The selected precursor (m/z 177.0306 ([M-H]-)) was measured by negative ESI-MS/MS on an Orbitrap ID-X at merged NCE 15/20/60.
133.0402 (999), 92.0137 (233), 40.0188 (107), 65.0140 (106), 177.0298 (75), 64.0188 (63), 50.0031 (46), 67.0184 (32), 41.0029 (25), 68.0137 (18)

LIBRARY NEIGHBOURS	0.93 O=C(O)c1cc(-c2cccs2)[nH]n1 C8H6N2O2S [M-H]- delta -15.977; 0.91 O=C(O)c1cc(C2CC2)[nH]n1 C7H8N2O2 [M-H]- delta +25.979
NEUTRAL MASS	178.0378
CANDIDATE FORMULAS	C8H6N2O3 (+0.2 ppm), C6H8F2N2S (+1.4 ppm)
FORMULA	C8H6N2O3
FRAGMENTS	133.0402 C7H5N2O-; 67.0184 C4H3O-; 65.0140 C3HN2-; 50.0031 C3N-
GROUPS	carboxylic acid; furan; pyrazole
SMILES	OC(=O)c1cc(-c2ccco2)[nH]n1
